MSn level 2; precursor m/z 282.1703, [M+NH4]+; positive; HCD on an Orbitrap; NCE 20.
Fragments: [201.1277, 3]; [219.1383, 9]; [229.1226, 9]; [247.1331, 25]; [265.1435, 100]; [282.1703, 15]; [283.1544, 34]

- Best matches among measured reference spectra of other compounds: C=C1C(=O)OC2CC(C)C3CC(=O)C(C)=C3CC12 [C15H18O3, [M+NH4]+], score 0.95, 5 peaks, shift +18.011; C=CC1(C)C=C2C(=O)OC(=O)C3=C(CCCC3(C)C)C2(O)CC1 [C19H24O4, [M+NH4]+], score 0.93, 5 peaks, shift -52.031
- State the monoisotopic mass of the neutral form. 264.1362
- Deduce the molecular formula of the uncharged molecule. C15H20O4
- Elemental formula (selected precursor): C15H24NO4+
- Major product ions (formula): 265.1435 C15H21O4+, 247.1331 C15H19O3+, 229.1226 C15H17O2+, 219.1383 C14H19O2+, 201.1277 C14H17O+
- Identify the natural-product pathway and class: Terpenoids; Sesquiterpenoids; Pseudoguaiane sesquiterpenoids
- Predicted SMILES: C=C(C(=O)O)C1CC2(C)C(=O)CCC23OC1CC3C
- Name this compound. Ambrosic acid
